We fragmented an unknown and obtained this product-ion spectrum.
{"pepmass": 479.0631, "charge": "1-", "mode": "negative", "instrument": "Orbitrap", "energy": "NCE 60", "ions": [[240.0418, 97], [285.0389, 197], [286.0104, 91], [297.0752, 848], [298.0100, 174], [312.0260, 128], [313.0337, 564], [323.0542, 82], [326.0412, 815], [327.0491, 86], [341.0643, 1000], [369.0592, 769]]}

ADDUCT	[M-H]-
FORMULA	C21H20O11S
GROUPS	phenol; methoxy; sulfate ester; benzene ring
SMILES	c1(=O)c2c(OC)c(OS(=O)(=O)O)ccc2oc2c(OC)c3c(c(O)c12)C1CCCC(C)(O3)O1
